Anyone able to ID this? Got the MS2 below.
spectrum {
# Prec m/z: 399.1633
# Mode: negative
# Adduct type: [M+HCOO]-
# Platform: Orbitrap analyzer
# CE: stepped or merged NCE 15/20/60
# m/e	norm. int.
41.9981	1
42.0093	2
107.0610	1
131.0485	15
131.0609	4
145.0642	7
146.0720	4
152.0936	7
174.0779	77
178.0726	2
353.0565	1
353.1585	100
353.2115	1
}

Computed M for [M+HCOO]-: 399.1633 - 44.9982 = 354.1651
Q: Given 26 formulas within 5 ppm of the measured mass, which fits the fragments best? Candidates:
C15H26N6S2 -2.7 ppm, 99%
C11H23FN6O6 -3.4 ppm, 60%
C15H18N10O -4.0 ppm, 99%
Coverage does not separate C15H18N10O from C15H26N6S2; the formula is C15H18N10O (-4.0 ppm, RDBE 12).
Subformula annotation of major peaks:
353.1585 C15H17N10O-, loss of formic acid from the adduct (CH2O2)
174.0779 C8H8N5-, loss of C8H11N5O3
152.0936 C6H10N5-, loss of C10H9N5O3
131.0609 C8H7N2-, loss of C8H12N8O3
Likely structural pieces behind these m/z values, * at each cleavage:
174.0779 *Nc1cccc(-n2nnnc2C)c1
152.0936 *NC1CCc2nnnn2CC1
Solution: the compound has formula C15H18N10O and SMILES C(=O)(Nc1cccc(-n2nnnc2C)c1)NC1CCc2nnnn2CC1.
